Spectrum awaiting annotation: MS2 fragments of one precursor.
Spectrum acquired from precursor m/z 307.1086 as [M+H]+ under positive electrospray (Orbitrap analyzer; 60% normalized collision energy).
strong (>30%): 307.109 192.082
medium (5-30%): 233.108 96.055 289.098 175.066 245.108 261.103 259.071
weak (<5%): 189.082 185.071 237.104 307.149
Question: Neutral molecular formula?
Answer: C15H15FN2O4
Question: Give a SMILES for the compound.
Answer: c1(C(=O)O)cn(C)c2cc(N3CCOCC3)c(F)cc2c1=O
